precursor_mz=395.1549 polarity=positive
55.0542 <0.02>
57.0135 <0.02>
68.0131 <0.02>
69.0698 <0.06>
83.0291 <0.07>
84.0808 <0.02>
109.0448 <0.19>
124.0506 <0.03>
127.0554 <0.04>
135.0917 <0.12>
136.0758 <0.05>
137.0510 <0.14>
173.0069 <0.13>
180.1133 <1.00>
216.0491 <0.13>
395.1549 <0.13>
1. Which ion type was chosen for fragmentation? [M+H]+
2. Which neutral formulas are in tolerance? C16H26O11 (+0.3 ppm), C18H23FN4O3S (+0.3 ppm), C17H25ClF2N2O4 (+1.4 ppm), C14H22N10S2 (+1.5 ppm), C19H16F2N8 (+2.6 ppm); 68 CHNOPSFCl formulas within 5 ppm
3. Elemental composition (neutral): C18H23FN4O3S
4. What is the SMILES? Cc1cc(S(=O)(=O)NCCOc2cc(N3CCCCC3)ncn2)ccc1F
5. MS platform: Orbitrap ID-X, MSn scans merged into one pseudo-MS2
6. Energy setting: NCE 20/30/40/60 merged
